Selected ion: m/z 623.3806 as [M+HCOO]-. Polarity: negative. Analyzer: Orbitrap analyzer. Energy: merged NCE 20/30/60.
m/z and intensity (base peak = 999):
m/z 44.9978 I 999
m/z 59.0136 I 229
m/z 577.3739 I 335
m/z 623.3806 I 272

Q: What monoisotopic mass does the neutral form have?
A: 578.3819
Q: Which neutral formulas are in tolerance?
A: C33H54O8 (+0.9 ppm), C35H51FN4S (+1.0 ppm), C33H53F2N2O2P (+1.9 ppm), C27H55N4O7P (+2.7 ppm), C22H47F5N10O2 (+3.5 ppm); 76 CHNOPSFCl formulas within 5 ppm
Q: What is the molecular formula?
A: C33H54O8
Q: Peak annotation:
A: 577.3739 C33H53O8-; 59.0136 C2H3O2-; 44.9978 CHO2-
Q: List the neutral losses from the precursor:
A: CH2O2 (formic acid from the adduct) to 577.3739
Q: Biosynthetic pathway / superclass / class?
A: Terpenoids > Steroids > Spirostane steroids
Q: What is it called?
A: TIMOSAPONIN A1
Q: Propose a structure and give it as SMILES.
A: CC1CCC2(OC1)OC1CC3C4CCC5CC(OC6OC(CO)C(O)C(O)C6O)CCC5(C)C4CCC3(C)C1C2C
Q: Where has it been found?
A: Anemarrhena asphodeloides, Solanum melongena and others
